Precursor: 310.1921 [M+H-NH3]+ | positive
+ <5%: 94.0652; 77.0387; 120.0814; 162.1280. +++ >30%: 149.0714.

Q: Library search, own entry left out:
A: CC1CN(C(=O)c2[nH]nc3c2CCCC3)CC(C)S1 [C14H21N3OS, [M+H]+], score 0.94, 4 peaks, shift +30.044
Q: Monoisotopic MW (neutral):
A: 326.2107
Q: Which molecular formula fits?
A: C19H26N4O
Q: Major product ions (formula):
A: 149.0714 C8H9N2O+
Q: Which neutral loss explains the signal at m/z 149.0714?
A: C11H15N
Q: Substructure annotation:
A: amide, primary amine, benzene ring, pyrazole
Q: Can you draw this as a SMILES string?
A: c12[nH]nc(C(=O)NCC(N)c3ccc(C(C)C)cc3)c1CCCC2
Q: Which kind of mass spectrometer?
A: Bruker timsTOF Pro 2
Q: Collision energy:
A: 40 eV
Q: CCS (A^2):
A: 183.2
